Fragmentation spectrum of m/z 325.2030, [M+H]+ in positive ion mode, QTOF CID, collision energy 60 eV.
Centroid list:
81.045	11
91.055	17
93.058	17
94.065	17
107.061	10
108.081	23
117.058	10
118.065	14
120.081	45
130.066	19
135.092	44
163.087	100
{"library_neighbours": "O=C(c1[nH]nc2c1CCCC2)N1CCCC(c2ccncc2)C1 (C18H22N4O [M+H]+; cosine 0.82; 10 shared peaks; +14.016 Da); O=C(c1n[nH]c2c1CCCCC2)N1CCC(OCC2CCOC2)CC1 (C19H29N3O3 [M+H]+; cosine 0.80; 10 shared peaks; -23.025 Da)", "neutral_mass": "324.1950", "formula": "C19H24N4O", "precursor_ion": "C19H25N4O+", "rdbe": "10", "smiles": "O=C(c1n[nH]c2c1CCCCC2)N1CCCC(c2ccncc2)C1"}
